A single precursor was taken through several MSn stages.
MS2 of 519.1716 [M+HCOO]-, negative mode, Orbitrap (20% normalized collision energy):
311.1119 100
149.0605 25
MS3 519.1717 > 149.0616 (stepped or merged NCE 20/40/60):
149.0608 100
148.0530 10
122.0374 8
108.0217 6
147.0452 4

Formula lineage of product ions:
C22H31O14- -(C13H22O12)-> C9H9O2-
Elemental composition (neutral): C21H30O12
Identity: 3,4-Dihydroxyallylbenzene 3,4-di-O-glucoside
Q: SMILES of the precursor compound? C=CCc1ccc(OC2OC(CO)C(O)C(O)C2O)c(OC2OC(CO)C(O)C(O)C2O)c1
Taxonomic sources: Piper retrofractum, Alpinia officinarum
